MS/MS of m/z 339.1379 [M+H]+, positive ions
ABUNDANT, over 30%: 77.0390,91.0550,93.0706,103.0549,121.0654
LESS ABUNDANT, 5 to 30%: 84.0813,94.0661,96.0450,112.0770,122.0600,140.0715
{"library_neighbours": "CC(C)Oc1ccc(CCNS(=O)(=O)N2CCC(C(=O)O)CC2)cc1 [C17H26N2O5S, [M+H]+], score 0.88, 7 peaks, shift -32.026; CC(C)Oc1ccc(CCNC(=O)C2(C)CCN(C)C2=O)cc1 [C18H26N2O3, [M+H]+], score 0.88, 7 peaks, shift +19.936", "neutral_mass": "338.1300", "formula": "C16H22N2O4S", "fragments": "140.0715 C7H10NO2+; 122.0600 C7H8NO+; 112.0770 C6H10NO+; 103.0549 C8H7+; 94.0661 C6H8N+; 91.0550 C7H7+; 84.0813 C5H10N+; 77.0390 C6H5+", "smiles": "CC(NC(=O)C1CCN(C)C(=O)C1)c1ccc(S(C)(=O)=O)cc1", "name": "N-[1-(4-methanesulfonylphenyl)ethyl]-1-methyl-2-oxopiperidine-4-carboxamide", "instrument": "Bruker timsTOF Pro 2", "collision_energy": "60 eV", "ccs": "169.0"}
